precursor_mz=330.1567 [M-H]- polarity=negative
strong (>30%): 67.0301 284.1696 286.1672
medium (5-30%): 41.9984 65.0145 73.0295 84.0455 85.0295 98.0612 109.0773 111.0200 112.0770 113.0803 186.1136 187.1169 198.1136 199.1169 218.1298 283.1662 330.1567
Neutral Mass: 331.1644
Formula: C16H21N5O3
Diagnostic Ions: 41.9984 = cyanate
Rdbe: 9
Smiles: CCCc1cc(C(=O)N2CCC(n3cc(C(=O)O)cn3)CC2)n[nH]1
Instrument: Orbitrap ID-X, MSn scans merged into one pseudo-MS2
Collision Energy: merged NCE 20/30/40/60
